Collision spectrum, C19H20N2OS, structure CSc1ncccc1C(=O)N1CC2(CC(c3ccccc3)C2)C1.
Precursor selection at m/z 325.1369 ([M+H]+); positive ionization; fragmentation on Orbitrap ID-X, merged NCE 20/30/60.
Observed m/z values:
INTENSE [>30%]: [152.0163 [C7H6NOS+], 96.0441 [C5H6NO+]]
MODERATE [5-30%]: [124.0213 [C6H6NS+], 325.1374 [C19H21N2OS+], 80.0492 [C5H6N+], 129.0697 [C10H9+], 157.1011 [C12H13+]]
FAINT [<5%]: [97.0104, 91.0540 [C7H7+], 78.0337 [C5H4N+]]
